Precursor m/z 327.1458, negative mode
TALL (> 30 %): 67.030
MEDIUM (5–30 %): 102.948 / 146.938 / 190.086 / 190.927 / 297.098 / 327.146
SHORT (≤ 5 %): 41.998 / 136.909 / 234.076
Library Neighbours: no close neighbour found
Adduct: [M-H]-
Neutral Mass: 328.1535
Formula: C17H20N4O3
Precursor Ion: C17H19N4O3-
Groups: amide; methoxy; benzene ring; indole; imidazole
Smiles: COc1ccc(OC)c2c1cc(C(=O)NCCn1ccnc1)n2C
Instrument: Orbitrap ID-X
Collision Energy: NCE 30%
